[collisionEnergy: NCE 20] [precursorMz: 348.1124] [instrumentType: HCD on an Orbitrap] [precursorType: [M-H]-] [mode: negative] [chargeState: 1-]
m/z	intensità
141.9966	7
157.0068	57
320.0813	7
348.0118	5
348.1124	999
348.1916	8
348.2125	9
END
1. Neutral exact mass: 349.1209
2. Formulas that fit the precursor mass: C10H26Cl2N5O2P (-1.3 ppm), C15H19N5O3S (-3.4 ppm), C16H25Cl2NO3 (-4.2 ppm); 36 CHNOPSFCl formulas within 5 ppm
3. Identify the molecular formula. C15H19N5O3S
4. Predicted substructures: sulfonamide, pyridine, pyrrolidine
5. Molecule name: N-[1-(3-ETHOXYPYRAZIN-2-YL)PYRROLIDIN-3-YL]PYRIDINE-3-SULFONAMIDE
6. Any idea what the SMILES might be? CCOc1nccnc1N1CCC(NS(=O)(=O)c2cccnc2)C1
